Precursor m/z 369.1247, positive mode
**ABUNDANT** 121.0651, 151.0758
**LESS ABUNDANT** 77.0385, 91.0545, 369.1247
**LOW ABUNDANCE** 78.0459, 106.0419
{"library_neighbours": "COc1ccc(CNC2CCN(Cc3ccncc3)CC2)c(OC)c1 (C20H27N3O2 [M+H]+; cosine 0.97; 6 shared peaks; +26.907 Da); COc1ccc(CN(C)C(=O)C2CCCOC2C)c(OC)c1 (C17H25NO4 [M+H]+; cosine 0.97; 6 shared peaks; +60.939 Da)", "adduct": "[M+Na]+", "formula": "C18H22N2O3S", "precursor_ion": "C18H22N2NaO3S+", "fragments": "151.0758 C9H11O2+, 121.0651 C8H9O+, 91.0545 C7H7+, 77.0385 C6H5+", "diagnostic_ions": "121.0651 = methoxybenzyl; 91.0545 = benzyl/tropylium; 77.0385 = phenyl", "smiles": "COc1ccc(CN(C(=O)CC2CCC2)c2nccs2)c(OC)c1", "instrument": "Bruker timsTOF Pro 2", "collision_energy": "stepped 20/40/60 eV", "ccs": "191.3"}
